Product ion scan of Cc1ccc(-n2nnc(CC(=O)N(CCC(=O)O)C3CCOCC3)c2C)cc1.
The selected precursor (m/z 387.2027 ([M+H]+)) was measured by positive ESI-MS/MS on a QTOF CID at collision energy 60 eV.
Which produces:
> 30 %:
143.0738, 158.0971
5–30 %:
91.0550 [C7H7+], 115.0551, 142.0659, 145.0884, 157.0893, 214.0990 [C12H12N3O+]
